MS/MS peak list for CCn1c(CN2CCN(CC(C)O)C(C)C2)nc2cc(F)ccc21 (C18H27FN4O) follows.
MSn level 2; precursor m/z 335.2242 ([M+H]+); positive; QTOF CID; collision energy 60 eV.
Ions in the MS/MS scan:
> 30 %: 111.092; 112.100
5–30 %: 70.066; 72.081; 82.066; 84.081; 97.076; 100.077; 128.107; 149.052; 156.127; 177.083
Ion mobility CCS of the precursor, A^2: 177.6
